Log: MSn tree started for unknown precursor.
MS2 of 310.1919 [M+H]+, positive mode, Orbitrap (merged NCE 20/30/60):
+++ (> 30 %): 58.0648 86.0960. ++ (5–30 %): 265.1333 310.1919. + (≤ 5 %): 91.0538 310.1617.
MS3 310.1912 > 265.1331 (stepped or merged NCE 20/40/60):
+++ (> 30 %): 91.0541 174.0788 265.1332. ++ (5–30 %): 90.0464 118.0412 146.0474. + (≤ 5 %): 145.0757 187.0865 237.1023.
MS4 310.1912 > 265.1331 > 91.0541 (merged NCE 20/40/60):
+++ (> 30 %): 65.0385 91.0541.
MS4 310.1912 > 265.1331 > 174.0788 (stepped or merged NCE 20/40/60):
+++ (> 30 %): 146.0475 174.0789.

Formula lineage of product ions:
C19H24N3O+ -(C2H7N)-> C17H17N2O+ -(C10H10N2O)-> C7H7+
C19H24N3O+ -(C2H7N)-> C17H17N2O+ -(C7H7)-> C10H10N2O+
Formula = C19H23N3O
Smiles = c1cccc(Cn2nc(OCCCN(C)C)c3ccccc32)c1
Name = Benzydamine
